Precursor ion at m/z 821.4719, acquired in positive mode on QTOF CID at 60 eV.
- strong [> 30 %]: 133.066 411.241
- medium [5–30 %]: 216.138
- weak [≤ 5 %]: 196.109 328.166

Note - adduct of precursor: [2M+H]+. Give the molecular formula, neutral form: C23H30N4O3. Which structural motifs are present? amide, alcohol, benzene ring, piperidine. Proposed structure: Cc1cccc(C(=O)N2CCCC(n3ncc(N4CCC(O)CC4)cc3=O)C2)c1C.
